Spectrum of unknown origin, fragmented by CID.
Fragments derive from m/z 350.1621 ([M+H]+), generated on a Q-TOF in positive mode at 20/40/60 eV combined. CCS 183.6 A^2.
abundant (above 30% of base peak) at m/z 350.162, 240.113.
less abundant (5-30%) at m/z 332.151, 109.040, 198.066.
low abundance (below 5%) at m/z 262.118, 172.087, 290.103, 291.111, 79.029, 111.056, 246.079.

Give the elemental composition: C19H19N5O2
Connectivity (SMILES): COc1cncc(C(=O)Nc2ccccc2-c2ncc3n2CCCC3)n1
